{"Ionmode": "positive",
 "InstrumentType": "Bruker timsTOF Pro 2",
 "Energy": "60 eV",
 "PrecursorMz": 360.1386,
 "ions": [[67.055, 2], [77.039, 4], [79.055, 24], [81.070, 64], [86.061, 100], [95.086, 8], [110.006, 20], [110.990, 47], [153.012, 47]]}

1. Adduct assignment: [M+H]+
2. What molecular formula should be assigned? C18H21N3O3S
3. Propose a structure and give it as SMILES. O=C(CC1C=CCCC1)N1CCOCC1c1nnc(-c2cccs2)o1
4. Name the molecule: 2-(cyclohex-2-en-1-yl)-1-{3-[5-(thiophen-2-yl)-1,3,4-oxadiazol-2-yl]morpholin-4-yl}ethan-1-one
